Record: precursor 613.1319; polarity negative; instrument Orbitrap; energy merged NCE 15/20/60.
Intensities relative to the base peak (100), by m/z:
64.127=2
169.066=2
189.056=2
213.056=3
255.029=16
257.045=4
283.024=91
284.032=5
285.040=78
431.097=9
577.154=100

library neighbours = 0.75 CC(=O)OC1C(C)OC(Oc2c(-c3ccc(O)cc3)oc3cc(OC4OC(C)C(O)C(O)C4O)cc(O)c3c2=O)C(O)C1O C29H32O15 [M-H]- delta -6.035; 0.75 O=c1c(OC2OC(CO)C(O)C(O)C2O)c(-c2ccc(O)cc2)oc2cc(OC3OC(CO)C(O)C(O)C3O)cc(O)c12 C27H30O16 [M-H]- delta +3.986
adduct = [M+Cl]-
formula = C27H30O14
class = Flavonoid glycosides
groups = phenol; alcohol; glycoside; benzene ring
smiles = CC1OC(Oc2cc(O)c3c(=O)c(OC4OC(C)C(O)C(O)C4O)c(-c4ccc(O)cc4)oc3c2)C(O)C(O)C1O
name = Kaempferitrin
